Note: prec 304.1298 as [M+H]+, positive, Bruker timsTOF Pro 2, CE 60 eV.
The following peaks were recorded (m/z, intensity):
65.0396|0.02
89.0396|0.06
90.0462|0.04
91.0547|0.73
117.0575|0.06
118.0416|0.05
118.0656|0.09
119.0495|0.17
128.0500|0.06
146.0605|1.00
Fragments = 146.0605 C9H8NO+; 128.0500 C9H6N+; 119.0495 C8H7O+; 118.0656 C8H8N+; 91.0547 C7H7+
Formula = C15H17N3O4
Rdbe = 9
Smiles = NC(=O)C1CN(C(=O)CN2Cc3ccccc3C2=O)CCO1
Name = 4-[2-(1-oxo-2,3-dihydro-1H-isoindol-2-yl)acetyl]morpholine-2-carboxamide
